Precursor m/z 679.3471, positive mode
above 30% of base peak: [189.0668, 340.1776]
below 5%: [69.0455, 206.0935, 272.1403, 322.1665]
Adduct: [2M+H]+
Neutral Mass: 339.1695
Formula: C18H21N5O2
Fragments: 340.1776 C18H22N5O2+; 189.0668 C10H9N2O2+
Rdbe: 11
Smiles: c1nccn1C1CCCC1NC(=O)c1ccc(N2CCNC2=O)cc1
Instrument: Bruker timsTOF Pro 2
Collision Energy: 60 eV
Ccs: 244.7
